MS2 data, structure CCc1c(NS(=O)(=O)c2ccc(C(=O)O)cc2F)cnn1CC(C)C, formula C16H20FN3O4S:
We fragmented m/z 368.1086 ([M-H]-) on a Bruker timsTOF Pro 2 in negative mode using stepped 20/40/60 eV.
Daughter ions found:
strong (>30%): 240.151
medium (5-30%): 324.119 [C15H19FN3O2S-] 368.108 [C16H19FN3O4S-] 183.080 304.112 [C15H18N3O2S-] 168.057 120.056 [C6H6N3-]
weak (<5%): 182.072 158.992 [C6H4FO2S-] 169.077
Ion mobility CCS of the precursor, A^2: 193.2
